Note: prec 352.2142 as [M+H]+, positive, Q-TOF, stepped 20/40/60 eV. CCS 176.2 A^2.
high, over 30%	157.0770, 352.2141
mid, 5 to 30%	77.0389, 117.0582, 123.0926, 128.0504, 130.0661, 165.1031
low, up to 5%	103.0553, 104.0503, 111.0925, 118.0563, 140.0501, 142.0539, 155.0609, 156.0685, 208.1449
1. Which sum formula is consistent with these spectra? C20H25N5O
2. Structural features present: amide, benzene ring, pyrazole
3. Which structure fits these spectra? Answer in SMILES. Cc1nn(C)c(C)c1CCC(=O)N(C)Cc1cnn(-c2ccccc2)c1
4. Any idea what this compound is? N-methyl-N-[(1-phenyl-1H-pyrazol-4-yl)methyl]-3-(1,3,5-trimethyl-1H-pyrazol-4-yl)propanamide
